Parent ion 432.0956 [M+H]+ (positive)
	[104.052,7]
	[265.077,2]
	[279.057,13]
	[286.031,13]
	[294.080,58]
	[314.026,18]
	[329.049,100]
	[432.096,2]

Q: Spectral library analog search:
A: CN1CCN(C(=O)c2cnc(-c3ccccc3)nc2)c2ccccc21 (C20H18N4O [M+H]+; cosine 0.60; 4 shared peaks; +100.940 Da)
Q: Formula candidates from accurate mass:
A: C11H20F3NO13 (-0.8 ppm), C14H23Cl2F4NO5 (-1.4 ppm), C21H19ClFN3O2S (+2.9 ppm), C13H14F5N5O6 (+4.4 ppm); 132 CHNOPSFCl formulas within 5 ppm
Q: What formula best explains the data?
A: C21H19ClFN3O2S
Q: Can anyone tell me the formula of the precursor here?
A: C21H20ClFN3O2S+
Q: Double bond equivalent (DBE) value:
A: 13
Q: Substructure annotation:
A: amide, methoxy, aniline nitrogen, thioether, benzene ring, pyridine, aryl fluoride
Q: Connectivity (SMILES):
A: COc1ccc(Nc2c(C(=O)N3CCSCC3)cnc3ccc(F)cc23)cc1Cl
Q: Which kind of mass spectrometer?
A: Orbitrap ID-X
Q: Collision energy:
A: 45% (normalized)
